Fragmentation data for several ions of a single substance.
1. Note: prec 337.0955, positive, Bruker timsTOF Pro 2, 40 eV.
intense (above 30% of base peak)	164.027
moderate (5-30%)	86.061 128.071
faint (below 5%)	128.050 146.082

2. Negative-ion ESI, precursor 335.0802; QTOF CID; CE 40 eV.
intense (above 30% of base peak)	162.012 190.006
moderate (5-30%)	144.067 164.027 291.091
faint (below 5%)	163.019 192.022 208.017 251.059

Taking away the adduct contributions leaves 336.0882 from 337.0955 as [M+H]+, 336.0875 from 335.0802 as [M-H]-.
Q: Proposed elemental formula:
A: C16H17ClN2O4
Q: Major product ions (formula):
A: from the [M-H]- precursor, 291.091 C15H16ClN2O2-; 190.006 C10H5ClNO-; 164.027 C9H7ClN-; 162.012 C9H5ClN-; 144.067 C6H10NO3-
Q: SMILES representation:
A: c12cc(Cl)ccc1c(CC(=O)N1CCOC(CC(=O)O)C1)c[nH]2
Q: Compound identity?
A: 2-{4-[2-(6-chloro-1H-indol-3-yl)acetyl]morpholin-2-yl}acetic acid
